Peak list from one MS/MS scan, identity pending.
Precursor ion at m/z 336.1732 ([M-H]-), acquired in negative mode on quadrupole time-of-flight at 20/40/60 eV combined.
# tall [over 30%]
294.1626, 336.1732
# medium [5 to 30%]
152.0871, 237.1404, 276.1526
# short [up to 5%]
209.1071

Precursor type [M-H]-; M(neutral) = 336.1732 + 1.0073 = 337.1805 Da.
Note: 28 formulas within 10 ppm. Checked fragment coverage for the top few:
C17H24FN3O3 +0.9 ppm, 98%
C10H21F2N9O2 +5.5 ppm, 100%
C12H27N5O4S +6.2 ppm, 100%
Both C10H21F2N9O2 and C17H24FN3O3 rationalize the MS/MS pattern to the same extent, and the correct formula is C17H24FN3O3 (+0.9 ppm, RDBE 7).
Consistent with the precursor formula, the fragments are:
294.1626 C15H21FN3O2-, loss of ketene (C2H2O)
276.1526 C15H19FN3O-, loss of C2H4O2
237.1404 C13H18FN2O-, loss of C4H5NO2
152.0871 C9H11FN-, loss of C8H12N2O3
Candidate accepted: CC(=O)N1CC(O)CC1C(=O)NCc1ccc(F)c(CN(C)C)c1, C17H24FN3O3.
